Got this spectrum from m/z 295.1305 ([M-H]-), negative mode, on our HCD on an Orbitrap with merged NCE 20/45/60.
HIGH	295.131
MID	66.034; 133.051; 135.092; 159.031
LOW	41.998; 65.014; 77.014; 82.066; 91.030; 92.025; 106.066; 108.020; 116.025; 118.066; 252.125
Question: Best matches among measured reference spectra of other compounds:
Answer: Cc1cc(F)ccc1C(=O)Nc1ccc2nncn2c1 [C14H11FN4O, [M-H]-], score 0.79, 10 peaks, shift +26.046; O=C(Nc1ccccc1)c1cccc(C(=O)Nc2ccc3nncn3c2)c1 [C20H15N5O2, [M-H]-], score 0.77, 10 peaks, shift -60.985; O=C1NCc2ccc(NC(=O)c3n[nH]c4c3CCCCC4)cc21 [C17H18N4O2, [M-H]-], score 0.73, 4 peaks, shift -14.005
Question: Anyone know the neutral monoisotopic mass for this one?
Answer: 296.1386
Question: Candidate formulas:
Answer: C14H26ClFOS (+0.3 ppm), C15H16N6O (-2.6 ppm), C17H19F3O (-3.5 ppm); 17 CHNOPSFCl formulas within 5 ppm
Question: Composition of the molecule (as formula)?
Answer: C15H16N6O
Question: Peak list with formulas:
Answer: 159.031 C7H3N4O-; 135.092 C8H11N2-; 133.051 C6H5N4-; 41.998 CNO-
Question: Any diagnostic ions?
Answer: 41.998 = cyanate
Question: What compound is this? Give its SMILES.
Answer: c12ccc(NC(=O)c3c4c(nn3C)CCCC4)cn1ncn2
